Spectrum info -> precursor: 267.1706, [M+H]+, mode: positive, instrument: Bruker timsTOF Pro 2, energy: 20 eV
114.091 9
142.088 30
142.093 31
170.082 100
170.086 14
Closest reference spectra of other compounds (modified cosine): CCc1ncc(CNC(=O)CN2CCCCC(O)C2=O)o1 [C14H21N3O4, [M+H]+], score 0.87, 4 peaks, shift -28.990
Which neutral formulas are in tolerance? C14H22N2O3 (+1.1 ppm), C7H22N8OS (-1.5 ppm), C7H19FN8O2 (+6.9 ppm); 12 CHNOPSFCl formulas within 10 ppm
What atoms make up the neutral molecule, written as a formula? C14H22N2O3
State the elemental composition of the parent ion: C14H23N2O3+
Give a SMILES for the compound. CC1=CCCN(C(=O)CN2CCCCC(O)C2=O)C1
